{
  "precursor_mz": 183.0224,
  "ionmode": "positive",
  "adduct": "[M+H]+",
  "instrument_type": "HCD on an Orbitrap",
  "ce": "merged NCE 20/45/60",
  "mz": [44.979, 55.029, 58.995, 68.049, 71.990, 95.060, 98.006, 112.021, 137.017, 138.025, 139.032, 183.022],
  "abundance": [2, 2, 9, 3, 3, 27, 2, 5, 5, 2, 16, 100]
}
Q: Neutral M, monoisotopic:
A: 182.0150
Q: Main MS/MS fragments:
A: 139.032 C6H7N2S+; 137.017 C6H5N2S+
Q: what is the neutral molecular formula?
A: C7H6N2O2S
Q: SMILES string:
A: Cc1nc2sccn2c1C(=O)O
